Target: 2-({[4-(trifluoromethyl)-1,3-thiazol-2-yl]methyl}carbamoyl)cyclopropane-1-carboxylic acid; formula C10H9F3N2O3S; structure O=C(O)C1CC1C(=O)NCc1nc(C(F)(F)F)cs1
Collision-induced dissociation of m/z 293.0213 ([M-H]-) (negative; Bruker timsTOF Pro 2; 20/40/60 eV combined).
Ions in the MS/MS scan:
81.976[100%]
112.041[2%] "C5H6NO2-"
113.025[2%] "C5H5O3-"
131.972[20%] "C4F2NS-"
151.979[89%] "C4HF3NS-"
195.036[4%]
200.993[4%]
215.043[3%]
249.032[5%] "C9H8F3N2OS-"
273.013[4%] "C10H7F2N2O3S-"
293.022[37%] "C10H8F3N2O3S-"
CCS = 168.4
